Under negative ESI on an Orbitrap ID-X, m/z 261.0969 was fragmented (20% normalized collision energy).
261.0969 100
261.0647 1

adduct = [M-H]-
formula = C10H13F3N4O
